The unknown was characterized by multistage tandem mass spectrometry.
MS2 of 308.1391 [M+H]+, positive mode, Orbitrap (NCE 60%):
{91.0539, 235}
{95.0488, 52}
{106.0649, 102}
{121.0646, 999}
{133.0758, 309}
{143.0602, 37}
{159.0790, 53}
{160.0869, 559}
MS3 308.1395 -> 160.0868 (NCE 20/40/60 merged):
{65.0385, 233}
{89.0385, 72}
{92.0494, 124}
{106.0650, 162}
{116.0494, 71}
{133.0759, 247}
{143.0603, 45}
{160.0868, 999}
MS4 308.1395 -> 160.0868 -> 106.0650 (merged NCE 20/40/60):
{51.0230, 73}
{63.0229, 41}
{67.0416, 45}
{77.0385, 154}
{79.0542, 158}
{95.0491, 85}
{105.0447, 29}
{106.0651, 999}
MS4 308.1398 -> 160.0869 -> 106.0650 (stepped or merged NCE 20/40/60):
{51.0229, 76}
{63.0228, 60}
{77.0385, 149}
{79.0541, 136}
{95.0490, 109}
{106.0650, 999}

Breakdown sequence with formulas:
C18H18N3O2+ -(C9H8O2)-> C9H10N3+ -(C2H2N2)-> C7H8N+
C18H18N3O2+ -(C9H8O2)-> C9H10N3+ -(C2H2N2)-> C7H8N+
Question: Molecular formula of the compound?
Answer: C18H17N3O2
Question: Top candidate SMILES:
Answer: [nH]1nccc1-c1ccc(NC(=O)Cc2cccc(OC)c2)cc1
Question: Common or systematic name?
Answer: 2-(3-methoxyphenyl)-N-[4-(1H-pyrazol-3-yl)phenyl]acetamide
